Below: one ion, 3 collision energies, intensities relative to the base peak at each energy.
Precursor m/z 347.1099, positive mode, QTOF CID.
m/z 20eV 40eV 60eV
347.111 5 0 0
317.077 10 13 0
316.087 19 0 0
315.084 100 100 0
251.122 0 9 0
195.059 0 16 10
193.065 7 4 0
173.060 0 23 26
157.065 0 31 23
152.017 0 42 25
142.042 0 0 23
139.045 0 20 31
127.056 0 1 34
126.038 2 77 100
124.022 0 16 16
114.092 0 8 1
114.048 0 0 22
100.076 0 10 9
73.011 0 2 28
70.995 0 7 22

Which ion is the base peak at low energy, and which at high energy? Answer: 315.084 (C13H19N2O3S2+) and 126.038 (C6H8NS+), respectively.
{"adduct": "[M+H]+", "formula": "C14H22N2O4S2", "smiles": "s1c(C(C)OC)nc(C)c1C(=O)N1CCS(=O)(=O)C(C)(C)C1"}
